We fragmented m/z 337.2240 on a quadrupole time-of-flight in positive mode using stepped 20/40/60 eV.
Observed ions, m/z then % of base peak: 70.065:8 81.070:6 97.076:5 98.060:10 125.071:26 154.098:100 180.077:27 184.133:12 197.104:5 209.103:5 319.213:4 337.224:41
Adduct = [M+H]+
Neutral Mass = 336.2161
Precursor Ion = C17H29N4O3+
Fragments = 197.104 C8H13N4O2+, 184.133 C10H18NO2+, 180.077 C8H10N3O2+, 154.098 C7H12N3O+, 125.071 C6H9N2O+, 98.060 C5H8NO+, 81.070 C6H9+, 70.065 C4H8N+
Diagnostic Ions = 70.065 = pyrrolinium (proline/pyrrolidine immonium)
Formula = C17H28N4O3
Rdbe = 6
Groups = urea, pyrrolidine
Smiles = Cc1noc(C2CCN(C(=O)NCC3CCOC(C(C)C)C3)C2)n1
